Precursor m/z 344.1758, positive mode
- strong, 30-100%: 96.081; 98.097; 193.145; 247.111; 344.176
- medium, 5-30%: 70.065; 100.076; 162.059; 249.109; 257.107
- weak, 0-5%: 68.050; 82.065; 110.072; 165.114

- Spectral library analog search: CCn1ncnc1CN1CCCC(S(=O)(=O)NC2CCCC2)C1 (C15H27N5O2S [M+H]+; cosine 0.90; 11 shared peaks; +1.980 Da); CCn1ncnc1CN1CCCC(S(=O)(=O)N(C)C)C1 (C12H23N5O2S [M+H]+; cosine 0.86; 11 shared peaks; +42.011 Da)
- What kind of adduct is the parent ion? [M+H]+
- Elemental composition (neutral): C14H25N5O3S
- Top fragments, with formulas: 247.111 C10H19N2O3S+; 98.097 C6H12N+; 96.081 C6H10N+
- Which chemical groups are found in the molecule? tertiary amine; sulfonamide; piperidine; morpholine
- Connectivity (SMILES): CCn1ncnc1CN1CCCC(S(=O)(=O)N2CCOCC2)C1
- Which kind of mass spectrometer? Bruker timsTOF Pro 2
- CE: stepped 20/40/60 eV
- CCS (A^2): 176.6
